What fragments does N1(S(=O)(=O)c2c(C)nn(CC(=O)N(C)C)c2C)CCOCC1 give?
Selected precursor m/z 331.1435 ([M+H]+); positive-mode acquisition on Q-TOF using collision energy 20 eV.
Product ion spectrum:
strong (>30%): 331.144 244.076 198.070
medium (5-30%): 262.086
weak (<5%): 246.092
CCS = 178.0
